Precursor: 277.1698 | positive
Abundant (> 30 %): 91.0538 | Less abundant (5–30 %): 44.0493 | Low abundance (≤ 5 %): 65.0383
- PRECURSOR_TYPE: [M+H]+
- Candidate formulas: C19H20N2 (-0.5 ppm), C6H19F3N8O (-3.1 ppm), C16H21FN2O (-4.6 ppm); 6 CHNOPSFCl formulas within 5 ppm
- Molecular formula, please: C19H20N2
- State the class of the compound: Indoles and derivatives / N-alkylindoles
- Can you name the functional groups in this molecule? tertiary amine, benzene ring, indole
- Structure, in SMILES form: CN1CCc2c(c3ccccc3n2Cc2ccccc2)C1
- Name: Mebhydrolin
- Which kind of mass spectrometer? Orbitrap ID-X
- Collision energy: 60% (normalized)
